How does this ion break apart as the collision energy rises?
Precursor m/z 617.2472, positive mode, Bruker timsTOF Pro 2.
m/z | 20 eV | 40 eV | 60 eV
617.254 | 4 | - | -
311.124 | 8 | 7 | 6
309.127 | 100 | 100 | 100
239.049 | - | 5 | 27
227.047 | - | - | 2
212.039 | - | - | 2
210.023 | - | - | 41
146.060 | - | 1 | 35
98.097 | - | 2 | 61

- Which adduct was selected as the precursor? [2M+H]+
- Top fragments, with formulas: 309.127 C15H21N2O3S+, 239.049 C10H11N2O3S+, 210.023 C9H8NO3S+, 146.060 C9H8NO+, 98.097 C6H12N+
- So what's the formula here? C15H20N2O3S
- Best-matching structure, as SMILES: CC1(C)CCN(S(=O)(=O)c2ccc3c(c2)C(=O)NCC3)C1
